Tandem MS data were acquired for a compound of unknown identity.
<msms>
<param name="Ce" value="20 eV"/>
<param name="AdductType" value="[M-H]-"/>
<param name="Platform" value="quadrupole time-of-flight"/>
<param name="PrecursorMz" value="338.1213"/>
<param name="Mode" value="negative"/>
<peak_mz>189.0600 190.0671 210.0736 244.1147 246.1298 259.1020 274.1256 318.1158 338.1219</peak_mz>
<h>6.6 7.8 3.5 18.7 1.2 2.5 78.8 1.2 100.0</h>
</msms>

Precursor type [M-H]-; M(neutral) = 338.1213 + 1.0073 = 339.1286 Da.
Taking C17H19F2NO4 from the 54 candidates at 10 ppm (+1.1 ppm error, RDBE 8).
Subformula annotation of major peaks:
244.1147 C15H15FNO-, loss of C2H3FO3
210.0736 C11H10F2NO-, loss of C6H8O3
190.0671 C11H9FNO-, loss of C6H9FO3
189.0600 C11H8FNO-, loss of C6H10FO3
Rough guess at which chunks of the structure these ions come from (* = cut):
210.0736 *CN(*)C(=O)C1CC1c1c(F)cccc1F
The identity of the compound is O=C(O)CN(C(=O)C1CC1c1c(F)cccc1F)C1CCOCC1, formula C17H19F2NO4.
